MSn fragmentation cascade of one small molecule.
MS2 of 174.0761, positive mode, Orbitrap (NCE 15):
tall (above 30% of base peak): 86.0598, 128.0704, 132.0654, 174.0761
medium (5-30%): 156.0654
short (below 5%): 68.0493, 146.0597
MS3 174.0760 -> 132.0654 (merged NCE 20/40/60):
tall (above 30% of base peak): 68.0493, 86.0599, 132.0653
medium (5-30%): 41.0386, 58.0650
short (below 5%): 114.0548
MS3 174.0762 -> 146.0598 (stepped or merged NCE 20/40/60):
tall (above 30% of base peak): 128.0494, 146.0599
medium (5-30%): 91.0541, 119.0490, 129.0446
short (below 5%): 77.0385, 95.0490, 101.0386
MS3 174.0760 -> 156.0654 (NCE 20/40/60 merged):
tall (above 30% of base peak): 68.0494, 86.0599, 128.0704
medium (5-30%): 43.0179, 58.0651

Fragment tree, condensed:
C7H12NO4+ -(C2H2O)-> C5H10NO3+
C7H12NO4+ -(H2O)-> C7H10NO3+
{"adduct": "[M+H]+", "formula": "C7H11NO4", "smiles": "CC(=O)N1CC(O)CC1C(=O)O"}
